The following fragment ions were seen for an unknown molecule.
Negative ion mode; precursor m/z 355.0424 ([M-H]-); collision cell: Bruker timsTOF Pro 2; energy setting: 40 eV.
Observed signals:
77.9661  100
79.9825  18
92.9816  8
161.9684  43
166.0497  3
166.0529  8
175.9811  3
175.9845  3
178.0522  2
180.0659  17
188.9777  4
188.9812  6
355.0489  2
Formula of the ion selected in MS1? C14H15N2O5S2-. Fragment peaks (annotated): 180.0659 C9H10NO3-; 161.9684 C4H4NO2S2-; 92.9816 C5HS-; 79.9825 H2NO2S-; 77.9661 NO2S-. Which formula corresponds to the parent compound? C14H16N2O5S2. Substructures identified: amide; methoxy; sulfonamide; benzene ring; thiophene. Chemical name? 3,5-dimethoxy-N-[(5-sulfamoylthiophen-2-yl)methyl]benzamide. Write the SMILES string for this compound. COc1cc(OC)cc(C(=O)NCc2ccc(S(N)(=O)=O)s2)c1.
